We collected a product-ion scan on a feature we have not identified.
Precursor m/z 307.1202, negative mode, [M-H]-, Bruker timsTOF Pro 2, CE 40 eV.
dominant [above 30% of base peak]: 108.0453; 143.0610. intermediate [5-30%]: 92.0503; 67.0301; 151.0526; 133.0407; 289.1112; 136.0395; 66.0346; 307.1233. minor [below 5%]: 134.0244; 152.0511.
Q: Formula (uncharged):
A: C17H16N4O2
Q: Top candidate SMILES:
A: Cc1ccc(C(=O)NCc2ccccc2-n2ccnc2)c(=O)[nH]1
